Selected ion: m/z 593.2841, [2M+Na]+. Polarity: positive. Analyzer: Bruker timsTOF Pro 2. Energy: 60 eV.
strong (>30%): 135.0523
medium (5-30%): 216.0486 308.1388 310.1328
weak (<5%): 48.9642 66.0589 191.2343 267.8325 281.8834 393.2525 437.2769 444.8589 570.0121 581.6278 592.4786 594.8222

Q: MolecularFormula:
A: C16H19N3O2
Q: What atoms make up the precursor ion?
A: C32H38N6NaO4+
Q: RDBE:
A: 9
Q: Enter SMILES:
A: n1c(NC(=O)NC2(c3ccccc3)CCC2)oc(C)c1C
Q: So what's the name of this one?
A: 1-(4,5-dimethyl-1,3-oxazol-2-yl)-3-(1-phenylcyclobutyl)urea
